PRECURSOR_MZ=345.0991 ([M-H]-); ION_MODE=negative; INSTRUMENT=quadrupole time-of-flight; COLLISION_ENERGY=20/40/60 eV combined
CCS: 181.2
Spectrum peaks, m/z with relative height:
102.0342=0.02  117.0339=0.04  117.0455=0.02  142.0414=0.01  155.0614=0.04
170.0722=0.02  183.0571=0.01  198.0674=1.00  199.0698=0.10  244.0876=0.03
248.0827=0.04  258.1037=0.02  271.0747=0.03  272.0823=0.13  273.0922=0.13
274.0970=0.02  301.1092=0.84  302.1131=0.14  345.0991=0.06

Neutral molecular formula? C19H14N4O3
Annotated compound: 3-{2-oxo-3-phenyl-2H-[1,2,4]triazino[2,3-c]quinazolin-6-yl}propanoic acid
Top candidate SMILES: c12nc(=O)c(-c3ccccc3)nn1c(CCC(=O)O)nc1ccccc12
